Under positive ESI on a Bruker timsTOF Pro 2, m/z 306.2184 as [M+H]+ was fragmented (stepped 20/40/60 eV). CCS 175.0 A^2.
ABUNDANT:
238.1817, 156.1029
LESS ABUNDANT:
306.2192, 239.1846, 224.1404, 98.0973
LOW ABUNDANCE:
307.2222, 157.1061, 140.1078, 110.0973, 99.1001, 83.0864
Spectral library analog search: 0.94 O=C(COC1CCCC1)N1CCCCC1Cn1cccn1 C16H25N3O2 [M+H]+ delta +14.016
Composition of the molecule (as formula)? C17H27N3O2
Please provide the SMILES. O=C(COC1CCCCC1)N1CCCCC1Cn1cccn1
